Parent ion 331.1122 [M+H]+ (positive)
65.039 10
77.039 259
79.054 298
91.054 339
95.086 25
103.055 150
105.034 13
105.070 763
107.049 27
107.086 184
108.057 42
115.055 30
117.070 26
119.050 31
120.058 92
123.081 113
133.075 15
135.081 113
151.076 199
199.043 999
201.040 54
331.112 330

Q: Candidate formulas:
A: C17H18N2O3S (+3.4 ppm), C20H14F4 (+5.3 ppm), C12H16F2N6OS (-7.6 ppm), C13H22Cl2F2N2O (-8.5 ppm), C8H17F2N6O4P (+9.8 ppm); 72 CHNOPSFCl formulas within 10 ppm
Q: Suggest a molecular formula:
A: C17H18N2O3S
Q: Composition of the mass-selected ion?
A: C17H19N2O3S+
Q: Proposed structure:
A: COc1cc(C)c(C)cc1S(=O)(=O)n1c(C)nc2ccccc21
Q: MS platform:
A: Bruker timsTOF Pro 2
Q: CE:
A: 20/40/60 eV combined
Q: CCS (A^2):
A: 170.4
